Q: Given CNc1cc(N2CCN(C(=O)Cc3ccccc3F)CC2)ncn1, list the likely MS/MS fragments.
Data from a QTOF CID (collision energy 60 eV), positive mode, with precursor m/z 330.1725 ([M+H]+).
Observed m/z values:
small peaks:
71.061, 177.114, 192.124
mid-size peaks:
70.066, 81.045, 83.029, 109.064, 115.055, 123.067, 123.080, 124.085, 125.083, 135.062, 137.082, 165.114, 194.141, 206.097
big peaks:
107.061, 109.045, 151.098
